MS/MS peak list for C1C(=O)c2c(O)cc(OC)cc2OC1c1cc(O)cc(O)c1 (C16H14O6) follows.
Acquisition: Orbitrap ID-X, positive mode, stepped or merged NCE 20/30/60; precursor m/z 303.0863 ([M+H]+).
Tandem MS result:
163.0391|100 303.0866|79 167.0340|66 185.0447|23 135.0441|19 117.0334|12 67.0177|11 89.0384|10 111.0439|9 193.0496|8 145.0281|7
